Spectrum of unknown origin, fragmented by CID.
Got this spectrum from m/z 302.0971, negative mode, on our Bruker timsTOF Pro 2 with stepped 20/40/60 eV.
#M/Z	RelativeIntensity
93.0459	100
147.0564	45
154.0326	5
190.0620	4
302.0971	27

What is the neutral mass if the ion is [M-H]-? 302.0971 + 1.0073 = 303.1044 Da.
My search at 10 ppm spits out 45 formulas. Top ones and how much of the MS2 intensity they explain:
C15H17N3O2S +0.8 ppm, 100%
C8H17N9S2 -1.5 ppm, 100%
C10H18ClN7S +3.6 ppm, 100%
The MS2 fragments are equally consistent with C15H17N3O2S and with C8H17N9S2; C15H17N3O2S is the formula (+0.8 ppm, RDBE 9).
Main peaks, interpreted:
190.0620 C9H8N3O2-, loss of C6H8S
154.0326 C7H8NOS-, loss of C8H8N2O
147.0564 C8H7N2O-, loss of C7H9NOS
93.0459 C5H5N2-, loss of C10H11NO2S
Cleavage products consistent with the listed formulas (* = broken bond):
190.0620 *C(=O)NCCC(=O)Nc1ccncc1
154.0326 *NC(=O)c1sccc1CC
147.0564 *CCC(=O)Nc1ccncc1
93.0459 *Nc1ccncc1
The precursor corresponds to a C15H17N3O2S species with structure C(CC(=O)Nc1ccncc1)NC(=O)c1sccc1CC.
